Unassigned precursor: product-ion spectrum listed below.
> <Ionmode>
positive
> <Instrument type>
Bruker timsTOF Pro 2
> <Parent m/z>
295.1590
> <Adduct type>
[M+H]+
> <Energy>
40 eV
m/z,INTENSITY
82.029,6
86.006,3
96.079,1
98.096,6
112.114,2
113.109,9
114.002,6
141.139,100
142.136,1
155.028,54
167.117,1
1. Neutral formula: C14H22N4OS
2. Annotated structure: CNc1snc(C)c1C(=O)N1CCC2CCC(C1)N2C
